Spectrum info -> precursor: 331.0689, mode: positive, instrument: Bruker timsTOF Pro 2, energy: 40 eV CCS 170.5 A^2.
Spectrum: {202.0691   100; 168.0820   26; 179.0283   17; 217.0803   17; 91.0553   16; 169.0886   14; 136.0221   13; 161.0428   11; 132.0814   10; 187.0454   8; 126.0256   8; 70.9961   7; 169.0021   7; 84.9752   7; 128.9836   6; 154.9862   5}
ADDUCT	[M+H]+
FORMULA	C15H14N4OS2
NAME	N-{[2-(2-phenylethyl)-1,3-thiazol-4-yl]methyl}-1,2,3-thiadiazole-4-carboxamide
SMILES	O=C(NCc1csc(CCc2ccccc2)n1)c1csnn1
